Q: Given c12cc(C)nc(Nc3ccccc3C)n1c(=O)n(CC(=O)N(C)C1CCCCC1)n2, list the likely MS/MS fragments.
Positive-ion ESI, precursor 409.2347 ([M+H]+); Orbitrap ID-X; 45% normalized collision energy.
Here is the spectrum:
tall (>30%):
241.1084
medium (5-30%):
268.1192 [C14H14N5O+], 327.1566 [C16H19N6O2+], 215.1291, 87.0548, 156.0439, 158.0596, 198.1022
